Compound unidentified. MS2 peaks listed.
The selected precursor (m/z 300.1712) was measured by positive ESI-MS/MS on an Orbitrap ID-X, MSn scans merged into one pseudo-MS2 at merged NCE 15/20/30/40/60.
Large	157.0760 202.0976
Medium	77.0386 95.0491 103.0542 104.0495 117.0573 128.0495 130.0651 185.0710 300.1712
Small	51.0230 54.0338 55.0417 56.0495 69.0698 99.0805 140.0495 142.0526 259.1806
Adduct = [M+H]+
Neutral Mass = 299.1634
Fragments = 202.0976 C11H12N3O+, 185.0710 C11H9N2O+, 157.0760 C10H9N2+, 95.0491 C6H7O+, 77.0386 C6H5+
Formula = C17H21N3O2
Smiles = CC1(NC(=O)Cc2cnn(-c3ccccc3)c2)CCOCC1
